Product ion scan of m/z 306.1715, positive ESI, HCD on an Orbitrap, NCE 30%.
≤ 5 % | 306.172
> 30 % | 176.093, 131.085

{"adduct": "[M+H]+", "candidate_formulas": "C18H19N5 (+0.6 ppm), C15H28FNS2 (-1.6 ppm), C10H23N7O2S (+2.7 ppm); 8 CHNOPSFCl formulas within 5 ppm", "formula": "C18H19N5", "fragments": "176.093 C8H10N5+, 131.085 C10H11+", "smiles": "Cc1cnn(-c2cc(NC3CCCc4ccccc43)ncn2)c1"}
